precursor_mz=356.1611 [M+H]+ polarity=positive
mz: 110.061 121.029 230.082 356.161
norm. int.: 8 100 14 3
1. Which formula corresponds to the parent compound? C19H21N3O4
2. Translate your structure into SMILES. Cc1cc(CN(C)C(=O)c2ccc(OCc3c(C)noc3C)cc2)no1
3. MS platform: Bruker timsTOF Pro 2
4. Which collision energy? 20 eV
5. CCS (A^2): 192.2
